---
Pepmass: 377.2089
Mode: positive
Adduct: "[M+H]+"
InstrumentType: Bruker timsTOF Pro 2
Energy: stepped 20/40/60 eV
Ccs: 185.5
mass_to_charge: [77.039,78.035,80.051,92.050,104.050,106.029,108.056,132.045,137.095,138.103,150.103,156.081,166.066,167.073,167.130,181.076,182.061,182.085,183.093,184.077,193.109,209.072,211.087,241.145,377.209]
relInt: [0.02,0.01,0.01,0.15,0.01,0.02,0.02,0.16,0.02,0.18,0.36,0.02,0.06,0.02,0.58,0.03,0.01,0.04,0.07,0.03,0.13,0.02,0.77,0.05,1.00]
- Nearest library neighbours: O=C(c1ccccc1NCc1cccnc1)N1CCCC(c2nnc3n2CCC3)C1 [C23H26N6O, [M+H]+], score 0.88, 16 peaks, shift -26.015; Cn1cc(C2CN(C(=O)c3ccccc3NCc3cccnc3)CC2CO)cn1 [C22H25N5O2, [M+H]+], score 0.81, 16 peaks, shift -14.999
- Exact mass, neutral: 376.2012
- From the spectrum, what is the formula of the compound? C21H24N6O
- Compute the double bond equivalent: 13
- Tentative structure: O=C(NCCc1nnc2n1CCCC2)c1ccccc1NCc1cccnc1
